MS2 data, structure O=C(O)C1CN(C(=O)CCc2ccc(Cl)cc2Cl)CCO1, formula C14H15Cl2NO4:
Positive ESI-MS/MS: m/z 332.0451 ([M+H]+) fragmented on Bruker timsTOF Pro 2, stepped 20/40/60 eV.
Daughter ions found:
abundant (over 30%): 86.0605 [C4H8NO+],132.0661 [C5H10NO3+],137.0160 [C8H6Cl+],158.9766 [C7H5Cl2+],172.9925 [C8H7Cl2+],332.0458 [C14H16Cl2NO4+]
less abundant (5 to 30%): 101.0389 [C8H5+],102.0472 [C8H6+],123.0000 [C7H4Cl+],200.9880 [C9H7Cl2O+],286.0413 [C13H14Cl2NO2+]
